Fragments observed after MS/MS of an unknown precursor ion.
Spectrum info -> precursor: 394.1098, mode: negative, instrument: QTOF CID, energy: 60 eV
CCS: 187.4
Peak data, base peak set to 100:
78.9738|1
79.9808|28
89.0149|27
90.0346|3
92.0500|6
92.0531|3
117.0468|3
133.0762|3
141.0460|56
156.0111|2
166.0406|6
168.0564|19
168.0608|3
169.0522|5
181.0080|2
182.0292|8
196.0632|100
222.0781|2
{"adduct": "[M-H]-", "neutral_mass": "395.1164", "precursor_ion": "C18H16N7O2S-", "fragments": "196.0632 C10H6N5-; 182.0292 C8H8NO2S-; 79.9808 H2NO2S-", "formula": "C18H17N7O2S", "rdbe": "14", "groups": "aniline nitrogen, sulfonamide, benzene ring, pyridine", "smiles": "CC(Nc1ccc2nnc(-c3ccccn3)n2n1)c1cccc(S(N)(=O)=O)c1", "name": "3-(1-{[3-(pyridin-2-yl)-[1,2,4]triazolo[4,3-b]pyridazin-6-yl]amino}ethyl)benzene-1-sulfonamide"}
